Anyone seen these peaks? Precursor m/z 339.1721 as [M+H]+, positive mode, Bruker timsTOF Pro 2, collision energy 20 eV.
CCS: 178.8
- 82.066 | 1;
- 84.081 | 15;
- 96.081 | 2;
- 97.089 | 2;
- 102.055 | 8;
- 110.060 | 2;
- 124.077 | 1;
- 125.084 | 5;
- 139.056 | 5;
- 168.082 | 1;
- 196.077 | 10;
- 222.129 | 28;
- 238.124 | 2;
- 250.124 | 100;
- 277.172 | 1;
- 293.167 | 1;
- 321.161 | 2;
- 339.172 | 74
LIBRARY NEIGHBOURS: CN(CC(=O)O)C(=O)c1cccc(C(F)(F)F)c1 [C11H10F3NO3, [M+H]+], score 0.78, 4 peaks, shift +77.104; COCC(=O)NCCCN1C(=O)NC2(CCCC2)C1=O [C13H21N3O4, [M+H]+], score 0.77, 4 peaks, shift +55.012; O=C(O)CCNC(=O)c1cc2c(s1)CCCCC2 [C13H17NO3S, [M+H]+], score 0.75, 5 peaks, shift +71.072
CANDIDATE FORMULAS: C17H23FN2O4 (+1.9 ppm), C18H19FN6 (-2.1 ppm), C15H28FO5P (-3.0 ppm), C10H26N8OS2 (-6.7 ppm); 44 CHNOPSFCl formulas within 10 ppm
FORMULA: C17H23FN2O4
PRECURSOR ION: C17H24FN2O4+
FRAGMENTS: 250.124 C14H17FNO2+, 222.129 C13H17FNO+, 196.077 C10H11FNO2+, 102.055 C4H8NO2+, 84.081 C5H10N+
DIAGNOSTIC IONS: 84.081 = tetrahydropyridinium (piperidine type)
SMILES: Cc1ccc(F)c(OCC(=O)N2CCC(N(C)CC(=O)O)CC2)c1
